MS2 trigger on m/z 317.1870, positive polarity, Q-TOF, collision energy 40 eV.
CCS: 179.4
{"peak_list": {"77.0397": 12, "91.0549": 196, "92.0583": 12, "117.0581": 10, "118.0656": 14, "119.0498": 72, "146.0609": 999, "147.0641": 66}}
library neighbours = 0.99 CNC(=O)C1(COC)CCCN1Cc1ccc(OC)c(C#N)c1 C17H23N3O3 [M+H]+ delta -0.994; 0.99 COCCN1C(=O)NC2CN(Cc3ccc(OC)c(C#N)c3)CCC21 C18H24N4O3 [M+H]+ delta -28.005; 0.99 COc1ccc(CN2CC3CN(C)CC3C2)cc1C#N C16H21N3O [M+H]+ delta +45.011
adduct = [M+H]+
candidate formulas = C16H29O4P (-2.0 ppm), C18H24N2O3 (+3.3 ppm), C15H25F5O (-9.0 ppm); 25 CHNOPSFCl formulas within 10 ppm
formula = C18H24N2O3
fragments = 146.0609 C9H8NO+; 119.0498 C8H7O+; 91.0549 C7H7+
smiles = COc1ccc(CN2CCOCC2C2CCCC2O)cc1C#N
